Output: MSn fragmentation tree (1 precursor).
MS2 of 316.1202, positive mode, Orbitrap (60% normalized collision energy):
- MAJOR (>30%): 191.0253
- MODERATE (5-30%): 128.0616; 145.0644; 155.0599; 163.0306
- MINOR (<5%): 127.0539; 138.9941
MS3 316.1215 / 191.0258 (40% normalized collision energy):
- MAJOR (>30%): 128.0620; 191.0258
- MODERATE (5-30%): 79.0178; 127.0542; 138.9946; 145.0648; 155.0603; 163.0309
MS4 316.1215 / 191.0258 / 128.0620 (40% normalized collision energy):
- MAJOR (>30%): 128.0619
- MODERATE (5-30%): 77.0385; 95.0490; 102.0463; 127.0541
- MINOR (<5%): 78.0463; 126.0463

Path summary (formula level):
C17H19ClN3O+, minus C6H11N3 gives C11H8ClO+, minus CClO gives C10H8+
ADDUCT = [M+H]+
FORMULA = C17H18ClN3O
SMILES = Clc1cccc(-c2ccc(CNCCCn3ccnc3)o2)c1
NAME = N-{[5-(3-chlorophenyl)-2-furyl]methyl}-N-[3-(1H-imidazol-1-yl)propyl]amine
